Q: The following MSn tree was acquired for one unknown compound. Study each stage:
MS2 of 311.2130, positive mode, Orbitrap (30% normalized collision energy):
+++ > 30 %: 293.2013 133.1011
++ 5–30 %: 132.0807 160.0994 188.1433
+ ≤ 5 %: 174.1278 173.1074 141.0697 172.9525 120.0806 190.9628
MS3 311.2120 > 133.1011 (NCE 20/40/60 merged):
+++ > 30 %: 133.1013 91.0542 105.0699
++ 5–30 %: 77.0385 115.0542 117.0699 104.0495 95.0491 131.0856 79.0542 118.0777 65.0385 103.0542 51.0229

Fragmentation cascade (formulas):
C20H27N2O+ -(C10H14N2O)-> C10H13+
adduct	[M+H]+
formula	C20H26N2O
smiles	Cc1ccc(C(O)CN2CCN(c3ccccc3)CC2)c(C)c1
name	1-(2,4-DIMETHYLPHENYL)-2-(4-PHENYLPIPERAZIN-1-YL)ETHAN-1-OL
